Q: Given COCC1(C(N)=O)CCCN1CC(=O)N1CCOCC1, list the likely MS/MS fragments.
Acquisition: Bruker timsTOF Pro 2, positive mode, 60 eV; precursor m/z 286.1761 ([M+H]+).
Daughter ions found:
# moderate, 5–30 %
100.0762
# intense, > 30 %
82.0656, 94.0656, 96.0812, 98.0604, 114.0919, 126.0919
